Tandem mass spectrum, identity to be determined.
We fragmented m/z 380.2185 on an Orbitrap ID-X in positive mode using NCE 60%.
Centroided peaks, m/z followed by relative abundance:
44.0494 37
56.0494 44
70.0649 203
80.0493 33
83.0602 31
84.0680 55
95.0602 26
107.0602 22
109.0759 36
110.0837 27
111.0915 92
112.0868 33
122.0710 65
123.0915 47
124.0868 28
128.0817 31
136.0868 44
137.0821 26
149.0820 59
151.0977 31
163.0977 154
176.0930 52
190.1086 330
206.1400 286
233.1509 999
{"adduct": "[M+H]+", "precursor_ion": "C20H26N7O+", "fragments": "233.1509 C11H17N6+, 206.1400 C10H16N5+, 190.1086 C9H12N5+, 176.0930 C8H10N5+, 149.0820 C7H9N4+, 84.0680 C4H8N2+, 70.0649 C4H8N+, 56.0494 C3H6N+", "formula": "C20H25N7O", "rdbe": "12", "groups": "aniline nitrogen, urea, benzene ring, piperazine", "smiles": "CCc1ccc(NC(=O)N2CCN(c3cnn4c(CC)nnc4c3)CC2)cc1", "name": "4-{3-ETHYL-[1,2,4]TRIAZOLO[4,3-B]PYRIDAZIN-7-YL}-N-(4-ETHYLPHENYL)PIPERAZINE-1-CARBOXAMIDE"}
